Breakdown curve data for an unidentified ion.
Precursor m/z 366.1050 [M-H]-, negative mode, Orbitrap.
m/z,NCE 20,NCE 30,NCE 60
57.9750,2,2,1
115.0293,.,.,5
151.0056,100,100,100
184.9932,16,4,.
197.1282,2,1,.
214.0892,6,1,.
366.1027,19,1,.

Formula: C17H22ClN3O2S
Smiles: CCCCCCNC(=O)CC1SC(Nc2ccc(Cl)cc2)=NC1=O
